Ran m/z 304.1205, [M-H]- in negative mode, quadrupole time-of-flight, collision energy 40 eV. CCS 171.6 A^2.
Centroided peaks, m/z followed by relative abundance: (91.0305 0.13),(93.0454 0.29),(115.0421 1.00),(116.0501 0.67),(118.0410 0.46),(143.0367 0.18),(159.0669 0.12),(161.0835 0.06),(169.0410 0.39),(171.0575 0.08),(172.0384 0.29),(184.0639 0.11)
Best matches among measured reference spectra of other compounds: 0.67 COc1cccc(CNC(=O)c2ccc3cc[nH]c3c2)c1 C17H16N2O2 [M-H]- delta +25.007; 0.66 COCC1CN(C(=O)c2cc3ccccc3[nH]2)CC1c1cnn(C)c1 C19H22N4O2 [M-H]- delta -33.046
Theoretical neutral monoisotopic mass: 305.1277
Formulas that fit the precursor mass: C17H15N5O (+0.4 ppm), C11H17F2N5O3 (-7.1 ppm), C11H19F4NO4 (+9.0 ppm), C17H20FNOS (+9.2 ppm); 30 CHNOPSFCl formulas within 10 ppm
Candidate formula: C17H15N5O
Functional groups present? amide; benzene ring; pyridine; indole
Structure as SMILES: c1c(C(=O)N(C)Cc2nnc3ccccn23)[nH]c2ccccc12
